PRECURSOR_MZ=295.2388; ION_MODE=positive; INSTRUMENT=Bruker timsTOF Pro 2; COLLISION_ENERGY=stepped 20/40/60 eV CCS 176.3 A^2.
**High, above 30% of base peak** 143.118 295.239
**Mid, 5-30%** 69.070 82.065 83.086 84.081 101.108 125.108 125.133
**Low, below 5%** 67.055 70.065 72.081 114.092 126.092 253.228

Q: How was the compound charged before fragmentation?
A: [M+H]+
Q: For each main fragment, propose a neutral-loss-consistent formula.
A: 143.118 C7H15N2O+, 125.108 C7H13N2+, 84.081 C5H10N+
Q: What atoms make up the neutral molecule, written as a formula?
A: C17H30N2O2
Q: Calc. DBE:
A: 4
Q: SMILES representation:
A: CC(=O)NCC1CCN(C(=O)C2CCC(C(C)C)CC2)C1
